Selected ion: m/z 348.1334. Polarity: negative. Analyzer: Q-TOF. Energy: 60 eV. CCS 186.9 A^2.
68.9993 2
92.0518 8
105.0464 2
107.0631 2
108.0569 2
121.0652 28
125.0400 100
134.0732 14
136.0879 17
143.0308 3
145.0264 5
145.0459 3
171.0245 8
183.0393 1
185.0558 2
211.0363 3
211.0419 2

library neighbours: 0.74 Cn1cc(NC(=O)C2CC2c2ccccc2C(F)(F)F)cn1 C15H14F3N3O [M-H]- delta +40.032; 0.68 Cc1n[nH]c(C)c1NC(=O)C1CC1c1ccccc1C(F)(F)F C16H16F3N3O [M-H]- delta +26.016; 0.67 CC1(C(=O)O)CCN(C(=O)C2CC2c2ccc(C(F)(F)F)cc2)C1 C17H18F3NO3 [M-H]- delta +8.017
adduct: [M-H]-
candidate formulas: C18H18F3N3O (+1.4 ppm), C15H27NO4S2 (+7.2 ppm), C12H23ClF3N3O3 (+7.7 ppm); 63 CHNOPSFCl formulas within 10 ppm
formula: C18H18F3N3O
fragments: 145.0459 C10H6F-, 145.0264 C7H4F3-, 143.0308 C10H4F-, 136.0879 C7H10N3-, 125.0400 C10H5-
smiles: Cn1nc2c(c1NC(=O)C1CC1c1ccccc1C(F)(F)F)CCC2
